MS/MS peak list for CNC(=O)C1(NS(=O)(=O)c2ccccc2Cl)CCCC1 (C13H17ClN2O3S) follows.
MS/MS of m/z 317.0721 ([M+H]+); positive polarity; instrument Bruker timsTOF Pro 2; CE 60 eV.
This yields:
- 111.0008[1.00]
- 75.0235[0.26]
- 95.0500[0.12]
- 139.0069[0.08]
- 84.0812[0.08]
- 74.0156[0.05]
CCS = 162.8
